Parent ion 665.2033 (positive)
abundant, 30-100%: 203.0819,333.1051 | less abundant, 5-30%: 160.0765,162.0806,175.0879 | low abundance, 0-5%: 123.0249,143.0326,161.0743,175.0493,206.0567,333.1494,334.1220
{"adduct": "[2M+H]+", "neutral_mass": "332.0972", "formula": "C17H14F2N2O3", "rdbe": "11", "smiles": "O=C(COc1cc(F)ccc1F)Nc1ccc2c(c1)CCC(=O)N2", "instrument": "Bruker timsTOF Pro 2", "collision_energy": "60 eV", "ccs": "277.1"}
